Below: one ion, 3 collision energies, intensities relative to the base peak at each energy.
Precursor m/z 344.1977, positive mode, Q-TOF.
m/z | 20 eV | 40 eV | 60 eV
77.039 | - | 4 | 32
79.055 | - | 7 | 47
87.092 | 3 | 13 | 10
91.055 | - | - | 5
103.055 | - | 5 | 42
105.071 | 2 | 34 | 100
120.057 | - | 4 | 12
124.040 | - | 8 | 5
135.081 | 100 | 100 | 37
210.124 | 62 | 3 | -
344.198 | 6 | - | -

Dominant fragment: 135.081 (C9H11O+) at low energy, 105.071 (C8H9+) at high energy.
How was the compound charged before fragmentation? [M+H]+
Empirical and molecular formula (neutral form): C19H25N3O3
Assigned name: 1-{4-[1-(2-methoxyphenyl)ethyl]piperazin-1-yl}-2-(5-methyl-1,2-oxazol-3-yl)ethan-1-one
In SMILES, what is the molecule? COc1ccccc1C(C)N1CCN(C(=O)Cc2cc(C)on2)CC1
